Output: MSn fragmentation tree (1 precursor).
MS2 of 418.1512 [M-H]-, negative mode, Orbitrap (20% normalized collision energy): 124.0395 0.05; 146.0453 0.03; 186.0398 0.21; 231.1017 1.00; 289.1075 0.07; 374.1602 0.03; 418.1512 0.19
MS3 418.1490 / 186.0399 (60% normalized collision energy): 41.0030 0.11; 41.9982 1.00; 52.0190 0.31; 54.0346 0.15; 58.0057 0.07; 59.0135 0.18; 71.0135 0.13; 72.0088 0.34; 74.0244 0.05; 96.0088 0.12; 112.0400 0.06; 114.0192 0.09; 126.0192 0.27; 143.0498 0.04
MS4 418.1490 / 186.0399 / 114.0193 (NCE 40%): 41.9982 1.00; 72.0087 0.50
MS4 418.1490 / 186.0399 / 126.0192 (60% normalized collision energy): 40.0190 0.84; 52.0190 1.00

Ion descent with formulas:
C21H24NO8-, minus C14H16O3 gives C7H8NO5-, minus C3H4O2 gives C4H4NO3-
C21H24NO8-, minus C14H16O3 gives C7H8NO5-, minus C2H4O2 gives C5H4NO3-
FORMULA: C21H25NO8
CLASS: Carboxylic acids and derivatives / Amino acids, peptides, and analogues
NAME: EiM07-16978
SMILES: CCCCc1cc(=O)oc2c(C)c(OCC(=O)NC(CCC(=O)O)C(=O)O)ccc12
